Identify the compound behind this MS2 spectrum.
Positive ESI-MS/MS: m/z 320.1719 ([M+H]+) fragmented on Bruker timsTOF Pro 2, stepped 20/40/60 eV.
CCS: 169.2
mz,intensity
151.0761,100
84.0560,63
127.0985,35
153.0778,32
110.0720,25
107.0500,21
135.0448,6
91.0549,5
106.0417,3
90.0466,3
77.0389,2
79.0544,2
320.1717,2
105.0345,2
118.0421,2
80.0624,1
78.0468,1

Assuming [M+H]+, subtracting the adduct gives 320.1719 - 1.0073 = 319.1646 Da for the neutral.
At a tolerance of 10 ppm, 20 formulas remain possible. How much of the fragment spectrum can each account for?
C15H21N5O3 +0.6 ppm, 100%
C12H22FN5O4 -3.0 ppm, 100%
C10H22ClN9O +3.3 ppm, 99%
C9H22N9O2P +3.8 ppm, 100%
C15H26FNO3S +9.0 ppm, 100%
Fragment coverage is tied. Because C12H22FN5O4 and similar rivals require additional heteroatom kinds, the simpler C15H21N5O3 is chosen (+0.6 ppm; RDBE 8).
Going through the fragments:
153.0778 C6H9N4O+, loss of C9H13NO2
151.0761 C9H11O2+, loss of C6H11N5O
135.0448 C8H7O2+, loss of C7H15N5O
127.0985 C5H11N4+, loss of C10H11NO3
110.0720 C5H8N3+, loss of C10H14N2O3
107.0500 C7H7O+, loss of C8H15N5O2; hydroxybenzyl
84.0560 C3H6N3+, loss of C12H16N2O3
Substructure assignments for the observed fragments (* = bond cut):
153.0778 *C(=O)NC(C)c1nncn1C
151.0761 *Cc1ccc(OC)c(OC)c1
135.0448 *c1ccc(OC)c(OC)c1
127.0985 *NC(C)c1nncn1C
The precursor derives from 1-[(3,4-dimethoxyphenyl)methyl]-3-[1-(4-methyl-4H-1,2,4-triazol-3-yl)ethyl]urea (C15H21N5O3), SMILES COc1ccc(CNC(=O)NC(C)c2nncn2C)cc1OC.
